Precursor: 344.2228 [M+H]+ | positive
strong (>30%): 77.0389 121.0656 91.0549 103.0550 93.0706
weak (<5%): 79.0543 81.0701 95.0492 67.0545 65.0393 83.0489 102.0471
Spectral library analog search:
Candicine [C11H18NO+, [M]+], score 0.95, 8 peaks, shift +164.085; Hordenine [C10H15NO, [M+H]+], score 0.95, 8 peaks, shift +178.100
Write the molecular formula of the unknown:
C21H29NO3
Functional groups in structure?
amide; benzene ring
Proposed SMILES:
O=C(NCCc1ccc(OC2CCCC2)cc1)C1CC12CCOCC2
Instrument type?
Bruker timsTOF Pro 2
CE:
60 eV
CCS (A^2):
187.1
